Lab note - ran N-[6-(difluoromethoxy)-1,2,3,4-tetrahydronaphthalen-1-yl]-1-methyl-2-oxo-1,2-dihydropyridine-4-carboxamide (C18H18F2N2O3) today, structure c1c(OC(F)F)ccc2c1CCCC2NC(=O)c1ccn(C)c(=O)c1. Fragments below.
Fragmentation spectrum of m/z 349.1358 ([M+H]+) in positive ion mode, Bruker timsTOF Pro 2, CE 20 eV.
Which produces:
S (>30%): 349.137 [C18H19F2N2O3+], 329.130 [C18H18FN2O3+], 281.129 | M (5-30%): 264.102 [C17H14NO2+], 153.066 [C7H9N2O2+] | W (<5%): 149.077 [C10H10F+]
